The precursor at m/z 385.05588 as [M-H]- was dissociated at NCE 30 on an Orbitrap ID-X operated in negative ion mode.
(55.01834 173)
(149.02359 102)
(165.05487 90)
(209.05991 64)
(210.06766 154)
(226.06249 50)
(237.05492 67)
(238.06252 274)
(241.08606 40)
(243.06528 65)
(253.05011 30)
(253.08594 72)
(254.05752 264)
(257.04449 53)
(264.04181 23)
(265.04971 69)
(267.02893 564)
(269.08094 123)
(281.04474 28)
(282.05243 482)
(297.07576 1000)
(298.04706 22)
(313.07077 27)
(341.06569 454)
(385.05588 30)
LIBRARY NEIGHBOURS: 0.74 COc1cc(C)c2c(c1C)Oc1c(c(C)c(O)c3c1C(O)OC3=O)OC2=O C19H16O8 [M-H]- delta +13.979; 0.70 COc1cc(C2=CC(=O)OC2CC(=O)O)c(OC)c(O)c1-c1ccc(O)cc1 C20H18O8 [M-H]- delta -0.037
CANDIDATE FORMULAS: C11H15ClF3N6O2P (-0.8 ppm), C19H14O9 (-1.6 ppm), C17H20Cl2N2O2S (+2.3 ppm), C21H8F2N4O2 (+4.2 ppm); 106 CHNOPSFCl formulas within 5 ppm
FORMULA: C19H14O9
FRAGMENTS: 341.06569 C18H13O7-; 297.07576 C17H13O5-; 282.05243 C16H10O5-; 267.02893 C15H7O5-; 238.06252 C15H10O3-
NP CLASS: Polyketides; Aromatic polyketides
SMILES: COc1cc(C)c2c(c1C=O)Oc1c(c(C)c(O)c3c1C(O)OC3=O)OC2=O
NAME: Stictic acid
REPORTED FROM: Lobaria pulmonaria, Stereocaulon alpinum and others
